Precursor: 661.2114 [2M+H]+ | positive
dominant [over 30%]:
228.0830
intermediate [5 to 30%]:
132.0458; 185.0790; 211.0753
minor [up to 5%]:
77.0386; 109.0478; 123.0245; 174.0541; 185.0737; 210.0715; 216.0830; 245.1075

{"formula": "C17H15FN2O4", "smiles": "O=C(O)CC(=O)NCc1cccc(NC(=O)c2cccc(F)c2)c1", "instrument": "Bruker timsTOF Pro 2", "collision_energy": "60 eV", "ccs": "237.1"}
